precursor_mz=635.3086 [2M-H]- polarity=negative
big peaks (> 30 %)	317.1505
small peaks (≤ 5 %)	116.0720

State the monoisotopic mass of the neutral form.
318.1580
Identify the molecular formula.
C17H22N2O4
Molecular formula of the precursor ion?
C34H43N4O8-
Identify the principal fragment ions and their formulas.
317.1505 C17H21N2O4-; 116.0720 C5H10NO2-
What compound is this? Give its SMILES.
CCN(CCC(=O)O)C(=O)Cc1ccc(N2CCCC2=O)cc1
Molecule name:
3-{N-ethyl-2-[4-(2-oxopyrrolidin-1-yl)phenyl]acetamido}propanoic acid
MS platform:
Bruker timsTOF Pro 2
Which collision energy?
20 eV
CCS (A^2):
240.6
